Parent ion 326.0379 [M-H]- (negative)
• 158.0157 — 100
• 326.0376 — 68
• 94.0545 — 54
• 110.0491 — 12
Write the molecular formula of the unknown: C13H14ClN3O3S
Annotate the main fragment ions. 94.0545 C5H6N2-
SMILES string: Cc1n[nH]c(C)c1S(=O)(=O)N1CCOc2ccc(Cl)cc21
MS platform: Bruker timsTOF Pro 2
Energy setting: 20/40/60 eV combined
Collision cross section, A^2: 165.2
